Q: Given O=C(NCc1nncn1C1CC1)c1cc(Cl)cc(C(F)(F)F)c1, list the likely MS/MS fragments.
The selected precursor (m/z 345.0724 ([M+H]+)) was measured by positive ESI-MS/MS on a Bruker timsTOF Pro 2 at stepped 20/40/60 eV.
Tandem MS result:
big peaks (30-100%): 178.988 [C7H3ClF3+]	206.983 [C8H3ClF3O+]	345.073 [C14H13ClF3N4O+]. mid-size peaks (5-30%): 122.072 [C6H8N3+].
